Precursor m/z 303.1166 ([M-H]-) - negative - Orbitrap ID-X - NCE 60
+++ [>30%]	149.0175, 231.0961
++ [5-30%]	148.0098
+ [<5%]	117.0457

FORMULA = C16H20N2O2S
GROUPS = carboxylic acid, thioether, benzene ring, imidazole
SMILES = O=C(O)CCSc1nc2ccccc2n1C1CCCCC1
